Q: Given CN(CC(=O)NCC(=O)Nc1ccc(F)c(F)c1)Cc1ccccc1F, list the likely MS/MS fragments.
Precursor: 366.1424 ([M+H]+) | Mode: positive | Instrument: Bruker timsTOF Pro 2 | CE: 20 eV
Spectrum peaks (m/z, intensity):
intense, 30-100%: 152.087 366.143 | moderate, 5-30%: 109.045 209.109 237.104
Ion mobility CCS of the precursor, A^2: 189.9
